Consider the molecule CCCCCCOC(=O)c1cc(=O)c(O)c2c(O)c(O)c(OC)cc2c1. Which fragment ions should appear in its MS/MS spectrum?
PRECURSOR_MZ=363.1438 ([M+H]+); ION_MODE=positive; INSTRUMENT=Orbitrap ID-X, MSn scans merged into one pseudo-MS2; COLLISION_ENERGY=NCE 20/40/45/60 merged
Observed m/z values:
**large** 363.1434 [C19H23O7+], 279.0502 [C13H11O7+], 236.0318 [C11H8O6+], 205.0497 [C11H9O4+], 190.0262 [C10H6O4+], 162.0312
**medium** 264.0267 [C12H8O7+], 233.0447 [C12H9O5+], 191.0339 [C10H7O4+], 177.0547 [C10H9O3+], 161.0597 [C10H9O2+], 145.0284, 134.0362, 133.0648, 117.0335, 89.0386
